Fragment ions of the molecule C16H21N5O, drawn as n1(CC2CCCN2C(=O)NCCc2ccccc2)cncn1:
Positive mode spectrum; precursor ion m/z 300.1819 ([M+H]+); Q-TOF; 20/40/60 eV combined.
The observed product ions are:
Abundant [30-100%]: 231.150 [C14H19N2O+]. Less abundant [5-30%]: 84.082 [C5H10N+], 105.071 [C8H9+], 153.114 [C7H13N4+]. Low abundance [0-5%]: 77.040 [C6H5+], 79.055 [C6H7+], 103.055 [C8H7+], 300.183 [C16H22N5O+].
